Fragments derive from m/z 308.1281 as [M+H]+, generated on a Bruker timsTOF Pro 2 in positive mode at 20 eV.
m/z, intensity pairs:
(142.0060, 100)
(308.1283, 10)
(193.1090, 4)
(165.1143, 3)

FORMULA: C14H18ClN5O
FRAGMENTS: 193.1090 C9H13N4O+, 142.0060 C6H5ClNO+
SMILES: Cn1cc(N2CCN(C(=O)c3cc(Cl)cn3C)CC2)cn1
